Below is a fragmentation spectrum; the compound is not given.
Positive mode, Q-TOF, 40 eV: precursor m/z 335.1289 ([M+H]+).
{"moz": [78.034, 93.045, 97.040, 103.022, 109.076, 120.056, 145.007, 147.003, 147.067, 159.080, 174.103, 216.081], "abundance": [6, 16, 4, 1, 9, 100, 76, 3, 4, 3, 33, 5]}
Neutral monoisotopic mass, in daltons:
334.1212
Precursor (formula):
C14H19N6O2S+
Annotate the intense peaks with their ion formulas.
216.081 C8H14N3O2S+; 174.103 C10H12N3+; 147.067 C7H7N4+; 145.007 C4H5N2O2S+; 120.056 C6H6N3+
Molecular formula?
C14H18N6O2S
2D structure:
CC(C)C(NS(=O)(=O)c1cnn(C)c1)c1nnc2ccccn12
